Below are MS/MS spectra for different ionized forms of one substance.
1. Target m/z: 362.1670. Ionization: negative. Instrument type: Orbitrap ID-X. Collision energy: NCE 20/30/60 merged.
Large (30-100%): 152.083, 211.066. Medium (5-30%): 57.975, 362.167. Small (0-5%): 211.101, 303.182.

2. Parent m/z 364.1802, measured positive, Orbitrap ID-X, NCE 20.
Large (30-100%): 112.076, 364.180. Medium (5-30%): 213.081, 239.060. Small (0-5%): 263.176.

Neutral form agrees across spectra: 363.1743 from 362.1670 as [M-H]-, 363.1729 from 364.1802 as [M+H]+.
Formula: C17H25N5O2S
Fragments: from the [M+H]+ precursor, 263.176 C15H23N2O2+; 213.081 C8H13N4OS+; 112.076 C6H10NO+
Smiles: O=C(Nc1nncs1)C1CCN(C(=O)NCC2CC3CCC2C3)CC1
Name: N1-({bicyclo[2.2.1]heptan-2-yl}methyl)-N4-(1,3,4-thiadiazol-2-yl)piperidine-1,4-dicarboxamide
